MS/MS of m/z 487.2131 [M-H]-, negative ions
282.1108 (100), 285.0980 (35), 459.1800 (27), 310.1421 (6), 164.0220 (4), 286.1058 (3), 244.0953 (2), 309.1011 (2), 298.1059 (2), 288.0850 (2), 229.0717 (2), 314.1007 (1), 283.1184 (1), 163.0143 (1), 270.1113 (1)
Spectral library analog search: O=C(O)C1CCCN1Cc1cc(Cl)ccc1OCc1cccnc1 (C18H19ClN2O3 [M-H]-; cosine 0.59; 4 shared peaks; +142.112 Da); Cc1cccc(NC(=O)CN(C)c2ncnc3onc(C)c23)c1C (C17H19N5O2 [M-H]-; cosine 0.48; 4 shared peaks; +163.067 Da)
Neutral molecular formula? C23H32N6O4S
Formula, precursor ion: C23H31N6O4S-
Fragment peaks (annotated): 459.1800 C21H27N6O4S-
What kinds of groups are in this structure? tertiary amine; sulfonamide; benzene ring; piperazine; imidazole
Structure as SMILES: CCCc1nc(C)c2c(=O)nc(-c3cc(S(=O)(=O)N4CCN(CC)CC4)ccc3OCC)[nH]n12
Molecule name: 2-[2-ethoxy-5-(4-ethylpiperazin-1-yl)sulfonylphenyl]-5-methyl-7-propyl-1H-imidazo[5,1-f][1,2,4]triazin-4-one
Which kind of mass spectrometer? Orbitrap ID-X
Which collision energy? NCE 45%
